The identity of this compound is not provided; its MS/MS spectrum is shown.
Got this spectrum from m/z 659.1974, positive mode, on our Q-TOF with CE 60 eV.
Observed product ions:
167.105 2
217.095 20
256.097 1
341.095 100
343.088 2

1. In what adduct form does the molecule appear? [2M+Na]+
2. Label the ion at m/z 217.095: C10H14N2NaO2+
3. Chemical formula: C16H18N2O3S
4. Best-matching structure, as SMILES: C1Sc2ccccc2OC1C(=O)NC1CC(=O)N(C2CC2)C1
5. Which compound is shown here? N-(1-cyclopropyl-5-oxopyrrolidin-3-yl)-2,3-dihydro-1,4-benzoxathiine-2-carboxamide
